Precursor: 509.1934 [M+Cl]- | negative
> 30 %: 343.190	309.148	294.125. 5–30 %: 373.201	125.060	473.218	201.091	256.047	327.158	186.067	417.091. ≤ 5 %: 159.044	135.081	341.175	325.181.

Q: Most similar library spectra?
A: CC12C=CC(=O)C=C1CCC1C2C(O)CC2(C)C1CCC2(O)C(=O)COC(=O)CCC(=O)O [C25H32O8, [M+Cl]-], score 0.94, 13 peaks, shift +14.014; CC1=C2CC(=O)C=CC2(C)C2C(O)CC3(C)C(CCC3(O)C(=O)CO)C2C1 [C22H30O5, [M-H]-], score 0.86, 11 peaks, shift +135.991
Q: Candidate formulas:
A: C13H35N10O5PS (-2.2 ppm), C20H32F6N4S (-2.5 ppm), C26H34O8 (-2.9 ppm), C17H37Cl2FN8S (+3.6 ppm), C25H41Cl2O2P (+4.0 ppm); 101 CHNOPSFCl formulas within 5 ppm
Q: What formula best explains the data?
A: C26H34O8
Q: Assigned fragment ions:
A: 473.218 C26H33O8-; 373.201 C22H29O5-; 294.125 C19H18O3-; 201.091 C13H13O2-; 186.067 C12H10O2-; 159.044 C10H7O2-; 135.081 C9H11O-; 125.060 C7H9O2-
Q: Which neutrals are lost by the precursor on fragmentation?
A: ClH (hydrogen chloride) to 473.218
Q: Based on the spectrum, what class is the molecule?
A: Steroids and steroid derivatives / Pregnane steroids
Q: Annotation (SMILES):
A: O=C1C=CC2(C)C(=C1)C(C)CC1C2C(O)CC2(C)C1CCC2(O)C(=O)COC(=O)CCC(=O)O
Q: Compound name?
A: Methylprednisolone hemisuccinate
Q: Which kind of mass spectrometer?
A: Orbitrap ID-X, MSn scans merged into one pseudo-MS2
Q: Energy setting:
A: stepped or merged NCE 15/20/40/60
